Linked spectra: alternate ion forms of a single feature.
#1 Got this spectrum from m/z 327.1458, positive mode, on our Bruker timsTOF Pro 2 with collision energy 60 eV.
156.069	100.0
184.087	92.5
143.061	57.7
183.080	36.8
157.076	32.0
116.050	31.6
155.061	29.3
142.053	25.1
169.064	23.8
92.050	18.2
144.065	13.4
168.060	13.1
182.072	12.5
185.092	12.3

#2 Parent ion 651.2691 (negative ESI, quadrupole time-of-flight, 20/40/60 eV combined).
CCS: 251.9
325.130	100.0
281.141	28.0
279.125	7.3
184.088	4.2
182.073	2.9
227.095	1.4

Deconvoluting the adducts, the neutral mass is 326.1385 from 327.1458 as [M+H]+; 326.1382 from 651.2691 as [2M-H]-.
{"formula": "C17H18N4O3", "fragments": "from the [M+H]+ precursor, 184.087 C11H10N3+, 156.069 C10H8N2+, 155.061 C10H7N2+, 143.061 C9H7N2+, 116.050 C8H6N+", "smiles": "Cc1ccc(Nc2cccc(C(=O)N3CCC(C(=O)O)C3)c2)nn1"}
